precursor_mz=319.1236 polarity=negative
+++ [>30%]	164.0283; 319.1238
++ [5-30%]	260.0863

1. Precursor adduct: [M-H]-
2. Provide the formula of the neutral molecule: C15H20N4O2S
3. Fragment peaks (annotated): 260.0863 C13H14N3OS-, 164.0283 C7H6N3S-
4. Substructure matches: amide, thiophene, pyrimidine
5. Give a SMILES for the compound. Cc1csc2c(NC(CC(N)=O)C3CCOCC3)ncnc12
6. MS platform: Bruker timsTOF Pro 2
7. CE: 20 eV
8. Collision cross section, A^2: 177.6
